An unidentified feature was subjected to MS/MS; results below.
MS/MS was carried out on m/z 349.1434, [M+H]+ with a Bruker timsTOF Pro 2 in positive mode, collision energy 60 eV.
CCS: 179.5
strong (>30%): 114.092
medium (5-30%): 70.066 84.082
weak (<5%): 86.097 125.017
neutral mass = 348.1353
precursor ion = C17H22ClN4O2+
fragments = 114.092 C6H12NO+; 84.082 C5H10N+; 70.066 C4H8N+
diagnostic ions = 125.017 = chlorobenzyl
formula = C17H21ClN4O2
rdbe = 9
groups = amide; tertiary amine; benzene ring; morpholine; pyrazole; aryl chloride
smiles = C(Cn1ccc(NC(=O)Cc2ccccc2Cl)n1)N1CCOCC1
